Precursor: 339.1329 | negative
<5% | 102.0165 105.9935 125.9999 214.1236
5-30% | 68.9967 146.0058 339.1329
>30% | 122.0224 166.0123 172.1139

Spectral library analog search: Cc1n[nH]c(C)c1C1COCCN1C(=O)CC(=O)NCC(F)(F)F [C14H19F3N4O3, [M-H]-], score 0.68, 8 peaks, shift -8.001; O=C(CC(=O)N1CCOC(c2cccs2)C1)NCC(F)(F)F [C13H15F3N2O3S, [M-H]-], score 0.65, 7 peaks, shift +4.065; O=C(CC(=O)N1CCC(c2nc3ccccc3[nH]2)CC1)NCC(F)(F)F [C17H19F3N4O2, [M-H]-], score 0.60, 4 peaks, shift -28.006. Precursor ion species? [M-H]-. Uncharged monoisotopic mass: 340.1399. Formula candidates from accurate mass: C17H19F3N2O2 (+0.9 ppm), C15H16N8O2 (+1.6 ppm), C15H21FN4O2S (+9.6 ppm); 62 CHNOPSFCl formulas within 10 ppm. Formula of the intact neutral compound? C17H19F3N2O2. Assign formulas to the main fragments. 166.0123 C5H3F3NO2-, 146.0058 C5H2F2NO2-, 125.9999 C5HFNO2-, 122.0224 C4H3F3N-, 68.9967 CF3-. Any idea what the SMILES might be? O=C(CC(=O)N1CC2(CCCC2)c2ccccc21)NCC(F)(F)F. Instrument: Bruker timsTOF Pro 2. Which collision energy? 20/40/60 eV combined. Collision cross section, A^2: 183.2.
